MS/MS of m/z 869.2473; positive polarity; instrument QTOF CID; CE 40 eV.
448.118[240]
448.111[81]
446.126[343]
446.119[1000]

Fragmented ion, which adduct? [2M+Na]+. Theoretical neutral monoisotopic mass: 423.1286. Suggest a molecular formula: C19H25N3O4S2.
